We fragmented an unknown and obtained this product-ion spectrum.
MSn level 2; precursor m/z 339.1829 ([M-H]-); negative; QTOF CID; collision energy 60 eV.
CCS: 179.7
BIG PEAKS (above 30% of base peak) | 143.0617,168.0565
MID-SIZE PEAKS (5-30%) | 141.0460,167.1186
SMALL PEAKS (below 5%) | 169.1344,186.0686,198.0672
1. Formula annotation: C19H24N4O2
2. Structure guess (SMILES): CCCNC(=O)C1CCN(C(=O)c2ccccc2-c2ncc[nH]2)CC1
